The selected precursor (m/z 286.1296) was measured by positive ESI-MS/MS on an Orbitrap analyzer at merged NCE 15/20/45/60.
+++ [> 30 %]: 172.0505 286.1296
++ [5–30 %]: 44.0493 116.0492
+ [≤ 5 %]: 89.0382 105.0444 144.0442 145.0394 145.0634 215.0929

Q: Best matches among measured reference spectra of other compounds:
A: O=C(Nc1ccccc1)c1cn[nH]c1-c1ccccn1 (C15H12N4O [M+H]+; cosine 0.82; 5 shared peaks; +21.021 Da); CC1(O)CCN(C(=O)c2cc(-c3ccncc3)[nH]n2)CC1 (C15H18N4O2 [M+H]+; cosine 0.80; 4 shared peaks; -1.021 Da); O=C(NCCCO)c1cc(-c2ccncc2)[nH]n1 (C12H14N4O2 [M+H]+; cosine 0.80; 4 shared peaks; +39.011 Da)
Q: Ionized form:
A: [M+H]+
Q: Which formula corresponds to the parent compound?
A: C14H15N5O2
Q: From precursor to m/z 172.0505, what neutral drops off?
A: C5H10N2O
Q: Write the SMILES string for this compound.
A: O=C1CN(C(=O)c2cn[nH]c2-c2ccncc2)CCCN1
